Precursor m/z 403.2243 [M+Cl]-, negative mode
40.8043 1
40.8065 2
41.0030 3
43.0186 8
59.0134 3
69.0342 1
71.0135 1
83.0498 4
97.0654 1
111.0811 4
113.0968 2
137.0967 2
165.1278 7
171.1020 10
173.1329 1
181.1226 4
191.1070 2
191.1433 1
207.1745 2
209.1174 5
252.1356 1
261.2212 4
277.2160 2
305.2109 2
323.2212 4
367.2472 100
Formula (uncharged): C21H36O5
Assigned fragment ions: 367.2472 C21H35O5-; 209.1174 C12H17O3-; 171.1020 C9H15O3-; 165.1278 C11H17O-; 43.0186 C2H3O-
Which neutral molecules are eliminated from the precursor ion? ClH (hydrogen chloride) to 367.2472
Compound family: Fatty Acyls / Eicosanoids
Substance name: Carboprost
Molecular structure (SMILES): CCCCCC(C)(O)C=CC1C(O)CC(O)C1CC=CCCCC(=O)O
Instrument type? Orbitrap ID-X, MSn scans merged into one pseudo-MS2
CE: stepped or merged NCE 15/20/40/60
